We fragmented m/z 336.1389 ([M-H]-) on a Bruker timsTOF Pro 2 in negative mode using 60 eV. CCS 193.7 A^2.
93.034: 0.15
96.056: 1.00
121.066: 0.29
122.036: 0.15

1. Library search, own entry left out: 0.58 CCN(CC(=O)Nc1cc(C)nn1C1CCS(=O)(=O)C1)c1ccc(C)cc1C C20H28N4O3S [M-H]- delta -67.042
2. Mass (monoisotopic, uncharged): 337.1460
3. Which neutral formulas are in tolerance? C16H23N3O3S (+0.5 ppm), C17H16FN7 (+3.1 ppm), C16H23F4NS (-7.6 ppm); 47 CHNOPSFCl formulas within 10 ppm
4. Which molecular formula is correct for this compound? C16H23N3O3S
5. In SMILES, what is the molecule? Cc1cc(NC(=O)CC2=CCCCC2)n(C2CCS(=O)(=O)C2)n1
